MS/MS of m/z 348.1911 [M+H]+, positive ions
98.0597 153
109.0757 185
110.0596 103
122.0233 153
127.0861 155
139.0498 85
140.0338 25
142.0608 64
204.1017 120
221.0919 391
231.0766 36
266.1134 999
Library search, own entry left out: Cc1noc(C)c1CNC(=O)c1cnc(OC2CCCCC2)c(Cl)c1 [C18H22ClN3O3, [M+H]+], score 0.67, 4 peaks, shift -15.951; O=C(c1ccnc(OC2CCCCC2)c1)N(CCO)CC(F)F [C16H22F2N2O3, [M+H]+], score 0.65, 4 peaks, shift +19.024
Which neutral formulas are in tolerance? C19H26FN3S (+1.9 ppm), C18H25N3O4 (-2.0 ppm), C11H22FN9O3 (+2.5 ppm); 17 CHNOPSFCl formulas within 5 ppm
Molecular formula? C18H25N3O4
Peak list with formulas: 266.1134 C12H16N3O4+, 221.0919 C11H13N2O3+, 127.0861 C6H11N2O+, 122.0233 C6H4NO2+, 109.0757 C6H9N2+
So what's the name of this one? 1-[2-(cyclohexyloxy)pyridine-4-carbonyl]-4-hydroxypiperidine-4-carboxamide
Inferred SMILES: NC(=O)C1(O)CCN(C(=O)c2ccnc(OC3CCCCC3)c2)CC1
Instrument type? Orbitrap ID-X
Collision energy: 30% (normalized)
